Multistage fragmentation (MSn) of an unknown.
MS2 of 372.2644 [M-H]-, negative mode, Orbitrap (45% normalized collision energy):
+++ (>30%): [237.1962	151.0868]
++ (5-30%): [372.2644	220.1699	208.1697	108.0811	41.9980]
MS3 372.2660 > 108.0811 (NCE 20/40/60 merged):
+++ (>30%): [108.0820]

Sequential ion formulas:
C22H34N3O2- -(C15H24N2O2)-> C7H10N-
1. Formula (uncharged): C22H35N3O2
2. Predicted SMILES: Cc1[nH]c(C(=O)N2CCC(CC(=O)NC3CCCCCC3)CC2)c(C)c1C
